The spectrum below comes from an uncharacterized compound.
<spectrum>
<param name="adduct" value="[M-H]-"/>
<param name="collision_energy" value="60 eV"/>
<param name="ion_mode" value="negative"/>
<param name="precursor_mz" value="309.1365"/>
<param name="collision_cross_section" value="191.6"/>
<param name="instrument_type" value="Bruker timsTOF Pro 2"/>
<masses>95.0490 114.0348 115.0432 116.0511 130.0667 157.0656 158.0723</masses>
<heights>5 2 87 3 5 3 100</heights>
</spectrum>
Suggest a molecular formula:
C17H18N4O2
Deduced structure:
CCc1ccc(C(=O)NCCc2nc(-c3ccccc3)n[nH]2)o1
